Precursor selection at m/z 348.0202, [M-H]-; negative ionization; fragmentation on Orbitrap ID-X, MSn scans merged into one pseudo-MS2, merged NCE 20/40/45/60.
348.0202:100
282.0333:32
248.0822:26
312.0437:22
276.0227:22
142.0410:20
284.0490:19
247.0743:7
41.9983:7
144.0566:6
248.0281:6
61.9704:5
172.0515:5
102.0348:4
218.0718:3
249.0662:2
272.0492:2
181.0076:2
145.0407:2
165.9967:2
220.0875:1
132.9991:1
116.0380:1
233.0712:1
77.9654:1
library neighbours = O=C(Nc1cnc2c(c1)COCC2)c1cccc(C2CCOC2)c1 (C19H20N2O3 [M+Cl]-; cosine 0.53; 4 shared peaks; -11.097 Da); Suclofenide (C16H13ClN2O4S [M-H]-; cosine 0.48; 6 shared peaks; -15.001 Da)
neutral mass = 349.0288
formula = C15H12ClN3O3S
fragments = 312.0437 C15H10N3O3S-, 284.0490 C14H10N3O2S-, 282.0333 C14H8N3O2S-, 248.0822 C15H10N3O-, 247.0743 C15H9N3O-, 144.0566 C8H6N3-, 142.0410 C8H4N3-, 41.9983 CNO-
smiles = O=C(CCl)Nc1cccc(NC2=NS(=O)(=O)c3ccccc32)c1
